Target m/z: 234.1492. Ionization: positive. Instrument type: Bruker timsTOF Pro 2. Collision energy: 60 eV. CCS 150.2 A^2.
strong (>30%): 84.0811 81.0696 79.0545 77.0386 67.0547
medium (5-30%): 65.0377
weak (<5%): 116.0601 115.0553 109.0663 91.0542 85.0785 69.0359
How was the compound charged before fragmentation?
[M+H-CH3OH]+
Fragmentation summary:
84.0811 C5H10N+, 81.0696 C6H9+, 79.0545 C6H7+, 77.0386 C6H5+, 67.0547 C5H7+
Formula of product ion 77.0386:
C6H5+
What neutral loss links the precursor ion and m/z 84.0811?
C9H10O2
Elemental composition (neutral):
C15H23NO3
Equivalents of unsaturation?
5
Propose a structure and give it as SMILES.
COC(=O)CC1(NC(=O)CC2C=CCC2)CCCC1
